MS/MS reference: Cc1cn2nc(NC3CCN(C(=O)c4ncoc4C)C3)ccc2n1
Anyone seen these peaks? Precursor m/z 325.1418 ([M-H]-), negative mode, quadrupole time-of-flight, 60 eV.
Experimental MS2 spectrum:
[82.031] 11 "C4H4NO-"
[91.030] 3 "C5H3N2-"
[92.026] 5
[97.005] 3
[105.045] 15 "C6H5N2-"
[117.042] 3
[119.032] 3
[119.050] 14
[119.061] 6 "C7H7N2-"
[120.058] 7 "C6H6N3-"
[131.049] 65
[132.057] 72 "C7H6N3-"
[133.053] 3 "C6H5N4-"
[137.035] 6 "C6H5N2O2-"
[147.068] 100 "C7H7N4-"
[158.060] 4
[171.069] 5 "C9H7N4-"
[173.084] 8 "C9H9N4-"
[197.083] 4 "C11H9N4-"
[214.111] 4 "C11H12N5-"
